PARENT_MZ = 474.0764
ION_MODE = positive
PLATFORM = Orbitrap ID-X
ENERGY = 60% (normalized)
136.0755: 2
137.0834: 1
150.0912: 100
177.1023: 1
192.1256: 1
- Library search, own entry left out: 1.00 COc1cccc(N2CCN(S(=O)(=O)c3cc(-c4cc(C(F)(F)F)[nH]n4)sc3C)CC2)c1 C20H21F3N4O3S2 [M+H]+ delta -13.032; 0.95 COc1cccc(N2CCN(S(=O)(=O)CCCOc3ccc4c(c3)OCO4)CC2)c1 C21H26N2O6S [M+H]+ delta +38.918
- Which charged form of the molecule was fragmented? [M+H]+
- Formula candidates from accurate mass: C19H18F3N3O4S2 (+0.1 ppm), C17H21ClN5O5PS (+0.4 ppm), C12H22ClF2N3O10S (+1.8 ppm), C13H29ClNO9PS2 (-3.9 ppm), C18H15ClF3N5O5 (-4.8 ppm); 198 CHNOPSFCl formulas within 5 ppm
- Molecular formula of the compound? C19H18F3N3O4S2
- Determine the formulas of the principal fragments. 150.0912 C9H12NO+
- Deduced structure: COc1cccc(N2CCN(S(=O)(=O)c3cc(-c4cc(C(F)(F)F)on4)cs3)CC2)c1
- Title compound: 1-(3-METHOXYPHENYL)-4-({4-[5-(TRIFLUOROMETHYL)-1,2-OXAZOL-3-YL]THIOPHEN-2-YL}SULFONYL)PIPERAZINE
